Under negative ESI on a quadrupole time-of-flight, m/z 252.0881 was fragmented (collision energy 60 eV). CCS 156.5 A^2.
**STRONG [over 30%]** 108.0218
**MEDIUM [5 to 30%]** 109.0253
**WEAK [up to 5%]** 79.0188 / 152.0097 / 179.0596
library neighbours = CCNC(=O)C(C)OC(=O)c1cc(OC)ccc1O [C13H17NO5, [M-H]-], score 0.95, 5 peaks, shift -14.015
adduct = [M-H]-
candidate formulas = C12H15NO5 (+1.4 ppm), C9H16FNO6 (-3.1 ppm), C7H16ClN5O3 (+4.8 ppm), C10H12FN5O2 (-8.4 ppm); 10 CHNOPSFCl formulas within 10 ppm
formula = C12H15NO5
precursor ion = C12H14NO5-
fragments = 108.0218 C6H4O2-, 79.0188 C5H3O-
smiles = CCNC(=O)COC(=O)c1cc(OC)ccc1O
name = (ethylcarbamoyl)methyl 2-hydroxy-5-methoxybenzoate
